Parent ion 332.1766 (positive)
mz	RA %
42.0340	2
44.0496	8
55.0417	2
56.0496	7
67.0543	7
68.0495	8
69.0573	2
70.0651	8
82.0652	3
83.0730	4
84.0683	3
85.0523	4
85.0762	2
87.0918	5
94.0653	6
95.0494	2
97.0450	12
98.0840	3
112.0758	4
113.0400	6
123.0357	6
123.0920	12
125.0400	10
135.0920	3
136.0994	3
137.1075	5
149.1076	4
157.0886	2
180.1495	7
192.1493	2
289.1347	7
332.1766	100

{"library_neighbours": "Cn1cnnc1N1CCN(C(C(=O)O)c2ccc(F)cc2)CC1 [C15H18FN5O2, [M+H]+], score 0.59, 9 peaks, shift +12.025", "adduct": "[M+H]+", "neutral_mass": "331.1696", "candidate_formulas": "C18H22FN3O2 (-0.9 ppm), C15H26ClF4N (+1.0 ppm), C13H23ClFN7 (+1.7 ppm), C13H22F5N3O (+3.1 ppm), C13H25F4N3S (-3.6 ppm); 17 CHNOPSFCl formulas within 5 ppm", "formula": "C18H22FN3O2", "precursor_ion": "C18H23FN3O2+", "smiles": "N#CC1CCC(N2CCN(C(=O)COc3ccc(F)cc3)CC2)C1", "instrument": "Orbitrap ID-X, MSn scans merged into one pseudo-MS2", "collision_energy": "stepped or merged NCE 15/20/30/40/60"}
